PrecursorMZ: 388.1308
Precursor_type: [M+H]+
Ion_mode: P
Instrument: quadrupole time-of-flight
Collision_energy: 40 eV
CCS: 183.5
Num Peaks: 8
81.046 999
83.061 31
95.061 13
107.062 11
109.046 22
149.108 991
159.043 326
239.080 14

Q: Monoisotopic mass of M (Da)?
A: 387.1228
Q: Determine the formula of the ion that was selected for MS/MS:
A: C17H21F3N3O2S+
Q: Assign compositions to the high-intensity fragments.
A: 159.043 C8H6F3+, 83.061 C4H7N2+
Q: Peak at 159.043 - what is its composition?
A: C8H6F3+
Q: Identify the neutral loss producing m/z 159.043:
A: C9H15N3O2S
Q: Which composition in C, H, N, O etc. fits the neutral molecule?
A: C17H20F3N3O2S
Q: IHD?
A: 8
Q: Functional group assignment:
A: sulfonamide; benzene ring; pyrazole; trifluoromethyl
Q: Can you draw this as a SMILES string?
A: O=S(=O)(Cc1ccccc1C(F)(F)F)NCc1ccn(C2CCCC2)n1
